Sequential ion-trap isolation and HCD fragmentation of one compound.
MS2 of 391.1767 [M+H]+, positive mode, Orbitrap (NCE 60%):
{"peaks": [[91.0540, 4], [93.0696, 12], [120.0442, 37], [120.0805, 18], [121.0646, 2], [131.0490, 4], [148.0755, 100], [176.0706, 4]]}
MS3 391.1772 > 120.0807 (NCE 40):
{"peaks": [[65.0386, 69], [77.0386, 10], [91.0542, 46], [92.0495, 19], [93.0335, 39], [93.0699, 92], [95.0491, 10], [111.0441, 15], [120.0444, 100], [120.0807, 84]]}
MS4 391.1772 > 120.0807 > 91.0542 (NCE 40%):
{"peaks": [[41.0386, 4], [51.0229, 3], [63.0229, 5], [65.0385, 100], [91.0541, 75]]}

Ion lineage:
C22H23N4O3+ -(C14H13N3O3)-> C8H10N+ -(CH3N)-> C7H7+
Q: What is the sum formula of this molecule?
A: C22H22N4O3
Q: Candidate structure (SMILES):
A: CC1Oc2ccccc2N(CC(=O)NCc2ccccc2Cn2ccnc2)C1=O
